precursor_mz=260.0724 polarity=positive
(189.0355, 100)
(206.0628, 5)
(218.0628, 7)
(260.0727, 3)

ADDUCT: [M+H-H2O]+
FORMULA: C14H12FNO4
FRAGMENTS: 218.0628 C12H9FNO2+, 206.0628 C11H9FNO2+, 189.0355 C11H6FO2+
SMILES: O=C(O)CCNC(=O)c1ccc(-c2ccc(F)cc2)o1
INSTRUMENT: Bruker timsTOF Pro 2
COLLISION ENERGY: 20 eV
CCS: 157.0
